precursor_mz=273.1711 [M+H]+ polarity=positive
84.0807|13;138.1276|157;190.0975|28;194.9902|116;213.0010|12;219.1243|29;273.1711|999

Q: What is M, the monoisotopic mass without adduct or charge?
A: 272.1637
Q: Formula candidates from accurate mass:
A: C15H20N4O (+0.4 ppm), C7H22ClFN8 (-0.6 ppm), C15H28S2 (+2.1 ppm), C12H21FN4O2 (-3.8 ppm)
Q: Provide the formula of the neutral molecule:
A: C15H20N4O
Q: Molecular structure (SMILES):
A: O=c1[nH]c2cccnc2n1C1CCCN(CC2CC2)C1
Q: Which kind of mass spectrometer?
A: Orbitrap ID-X
Q: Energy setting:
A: NCE 20
